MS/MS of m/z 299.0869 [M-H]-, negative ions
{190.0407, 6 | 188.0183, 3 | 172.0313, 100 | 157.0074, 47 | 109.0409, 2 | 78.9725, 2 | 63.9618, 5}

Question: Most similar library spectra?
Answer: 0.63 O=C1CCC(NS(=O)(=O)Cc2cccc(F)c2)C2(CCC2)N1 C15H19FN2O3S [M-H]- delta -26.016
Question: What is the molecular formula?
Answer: C13H17FN2O3S
Question: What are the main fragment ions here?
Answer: 190.0407 C6H10N2O3S-; 172.0313 C6H8N2O2S-; 157.0074 C5H5N2O2S-; 63.9618 O2S-
Question: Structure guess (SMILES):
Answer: CN1CC(NS(=O)(=O)Cc2cccc(F)c2)CCC1=O
Question: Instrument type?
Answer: Bruker timsTOF Pro 2
Question: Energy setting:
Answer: 40 eV
Question: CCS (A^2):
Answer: 177.9
